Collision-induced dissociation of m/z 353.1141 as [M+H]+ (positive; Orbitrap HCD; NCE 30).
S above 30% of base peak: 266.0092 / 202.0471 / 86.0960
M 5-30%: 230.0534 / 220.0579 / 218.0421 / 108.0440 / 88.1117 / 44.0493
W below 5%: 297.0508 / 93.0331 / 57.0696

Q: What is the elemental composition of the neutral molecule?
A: C14H19F3N2O3S
Q: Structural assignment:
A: CCCCN(C)S(=O)(=O)c1ccc(NC(=O)CC(F)(F)F)cc1
